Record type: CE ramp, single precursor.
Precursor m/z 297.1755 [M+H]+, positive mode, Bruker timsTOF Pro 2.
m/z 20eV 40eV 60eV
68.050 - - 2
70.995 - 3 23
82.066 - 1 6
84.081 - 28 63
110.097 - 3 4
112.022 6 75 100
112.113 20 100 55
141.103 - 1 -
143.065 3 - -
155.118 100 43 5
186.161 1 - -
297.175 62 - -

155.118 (C8H15N2O+) is most intense at low collision energy but is overtaken by 112.022 (C5H6NS+) at high collision energy.
Question: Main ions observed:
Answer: 155.118 C8H15N2O+, 112.113 C7H14N+, 112.022 C5H6NS+, 84.081 C5H10N+
Question: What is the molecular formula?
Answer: C14H24N4OS
Question: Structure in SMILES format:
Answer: CCN1CCCC(NC(=O)N(C)Cc2cnc(C)s2)C1
